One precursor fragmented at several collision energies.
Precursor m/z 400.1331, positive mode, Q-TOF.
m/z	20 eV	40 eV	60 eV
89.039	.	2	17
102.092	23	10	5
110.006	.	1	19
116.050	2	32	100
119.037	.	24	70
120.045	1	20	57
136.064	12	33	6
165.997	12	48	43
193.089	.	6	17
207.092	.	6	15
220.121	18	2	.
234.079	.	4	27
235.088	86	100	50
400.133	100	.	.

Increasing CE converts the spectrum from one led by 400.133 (C20H22N3O4S+) to one led by 116.050 (C8H6N+).
1. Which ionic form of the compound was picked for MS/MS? [M+H]+
2. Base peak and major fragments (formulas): 220.121 C12H16N2O2+, 165.997 C7H4NO2S+, 136.064 C7H8N2O+, 120.045 C7H6NO+, 119.037 C7H5NO+, 116.050 C8H6N+, 110.006 C5H4NS+, 102.092 C5H12NO+
3. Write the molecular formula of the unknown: C20H21N3O4S
4. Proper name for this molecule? 2-[(2-cyanophenyl)methanesulfonamido]-N-[(oxolan-2-yl)methyl]benzamide
5. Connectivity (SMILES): N#Cc1ccccc1CS(=O)(=O)Nc1ccccc1C(=O)NCC1CCCO1
